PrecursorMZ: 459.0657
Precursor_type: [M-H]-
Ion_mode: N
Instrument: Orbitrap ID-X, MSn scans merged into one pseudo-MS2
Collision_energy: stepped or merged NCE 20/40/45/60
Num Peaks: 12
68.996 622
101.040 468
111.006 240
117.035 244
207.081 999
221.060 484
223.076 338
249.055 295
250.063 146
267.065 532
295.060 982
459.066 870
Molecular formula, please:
C21H14F6O5
Which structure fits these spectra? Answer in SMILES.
CC(OC(=O)c1ccc(Cc2c(O)c3ccccc3oc2=O)cc1)(C(F)(F)F)C(F)(F)F
Compound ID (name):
Tecarfarin
